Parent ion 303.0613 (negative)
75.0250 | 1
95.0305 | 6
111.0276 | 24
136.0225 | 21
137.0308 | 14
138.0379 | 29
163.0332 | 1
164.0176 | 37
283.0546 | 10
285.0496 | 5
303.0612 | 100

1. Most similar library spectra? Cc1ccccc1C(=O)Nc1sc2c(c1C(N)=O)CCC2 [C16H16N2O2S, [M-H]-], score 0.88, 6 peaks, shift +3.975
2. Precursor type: [M-H]-
3. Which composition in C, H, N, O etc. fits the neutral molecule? C15H13FN2O2S
4. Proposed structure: NC(=O)c1c(NC(=O)c2ccccc2F)sc2c1CCC2
5. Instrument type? Bruker timsTOF Pro 2
6. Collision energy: stepped 20/40/60 eV
7. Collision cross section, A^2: 168.2
